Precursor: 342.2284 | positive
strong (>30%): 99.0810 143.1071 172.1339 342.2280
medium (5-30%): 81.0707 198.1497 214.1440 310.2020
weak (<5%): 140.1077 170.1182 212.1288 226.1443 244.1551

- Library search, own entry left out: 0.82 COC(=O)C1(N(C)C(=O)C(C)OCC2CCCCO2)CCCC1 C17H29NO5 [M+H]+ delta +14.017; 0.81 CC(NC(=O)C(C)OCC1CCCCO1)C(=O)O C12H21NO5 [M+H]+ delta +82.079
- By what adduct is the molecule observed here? [M+H]+
- Formula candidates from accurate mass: C15H32FNO6 (-0.7 ppm), C18H31NO5 (+2.6 ppm), C16H33F2NO2S (+3.3 ppm), C16H28FN5O2 (-4.6 ppm), C15H33ClFN3O2 (-10.0 ppm); 20 CHNOPSFCl formulas within 10 ppm
- What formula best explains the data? C18H31NO5
- Translate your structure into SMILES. COC1CCC2OCCN(C(=O)C(C)OCC3CCCCO3)C2C1
- Name: 1-(6-methoxy-octahydro-2H-1,4-benzoxazin-4-yl)-2-[(oxan-2-yl)methoxy]propan-1-one
- MS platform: Bruker timsTOF Pro 2
- Energy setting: 20 eV
- CCS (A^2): 181.7
